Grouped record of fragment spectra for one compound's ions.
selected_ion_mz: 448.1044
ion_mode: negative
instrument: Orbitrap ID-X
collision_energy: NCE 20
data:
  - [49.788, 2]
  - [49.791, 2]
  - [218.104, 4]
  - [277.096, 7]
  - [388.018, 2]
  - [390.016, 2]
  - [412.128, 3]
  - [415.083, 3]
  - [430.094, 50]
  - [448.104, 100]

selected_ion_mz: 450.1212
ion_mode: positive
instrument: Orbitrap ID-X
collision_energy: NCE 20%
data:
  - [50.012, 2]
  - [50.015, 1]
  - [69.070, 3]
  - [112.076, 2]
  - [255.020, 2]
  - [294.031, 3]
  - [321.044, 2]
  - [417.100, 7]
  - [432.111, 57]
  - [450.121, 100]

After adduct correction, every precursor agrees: 449.1117 from 448.1044 as [M-H]-; 449.1139 from 450.1212 as [M+H]+.
Give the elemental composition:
C19H21Cl2N7O2
Assigned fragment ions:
from the [M+H]+ precursor, 432.111 C19H20Cl2N7O+, 417.100 C19H19Cl2N6O+
Identified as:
JAK/HDAC-IN-1
Structure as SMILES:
O=C(CCCCCn1cc(Nc2ncc(Cl)c(Nc3ccc(Cl)cc3)n2)cn1)NO
